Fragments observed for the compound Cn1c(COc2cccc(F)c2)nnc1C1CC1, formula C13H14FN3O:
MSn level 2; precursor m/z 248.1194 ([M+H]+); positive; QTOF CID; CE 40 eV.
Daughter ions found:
78.0349 2
81.0455 14
95.0611 5
97.0639 4
110.0717 6 C5H8N3+
111.0795 6
122.0718 100 C6H8N3+
136.0873 82 C7H10N3+
